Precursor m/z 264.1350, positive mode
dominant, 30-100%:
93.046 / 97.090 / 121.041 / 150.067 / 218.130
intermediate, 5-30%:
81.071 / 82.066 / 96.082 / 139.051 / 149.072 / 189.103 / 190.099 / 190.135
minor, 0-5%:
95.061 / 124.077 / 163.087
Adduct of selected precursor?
[M+H]+
State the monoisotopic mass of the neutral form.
263.1270
Formula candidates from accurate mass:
C13H17N3O3 (+2.8 ppm), C8H17F4N3O2 (+7.7 ppm), C13H20ClF2N (+9.5 ppm); 11 CHNOPSFCl formulas within 10 ppm
From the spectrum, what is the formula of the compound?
C13H17N3O3
What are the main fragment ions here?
218.130 C12H16N3O+; 150.067 C7H8N3O+; 121.041 C6H5N2O+; 97.090 C6H11N+; 93.046 C5H5N2+
NEUTRAL_LOSSES:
CH2O2 (formic acid (or H2O + CO)) to 218.130
Moieties:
carboxylic acid; amide; piperidine
Suggested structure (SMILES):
Cc1ccc(C(=O)N2CCCC(C)(C(=O)O)C2)nn1
What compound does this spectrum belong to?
3-methyl-1-(6-methylpyridazine-3-carbonyl)piperidine-3-carboxylic acid
MS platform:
Bruker timsTOF Pro 2
CE:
40 eV
CCS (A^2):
156.8
